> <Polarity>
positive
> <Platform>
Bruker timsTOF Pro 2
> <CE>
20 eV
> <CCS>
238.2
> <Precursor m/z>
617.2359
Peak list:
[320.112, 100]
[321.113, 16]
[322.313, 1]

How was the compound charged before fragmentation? [2M+Na]+. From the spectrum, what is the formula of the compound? C15H15N5O2. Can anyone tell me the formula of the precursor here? C30H30N10NaO4+. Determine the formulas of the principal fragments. 320.112 C15H15N5NaO2+.
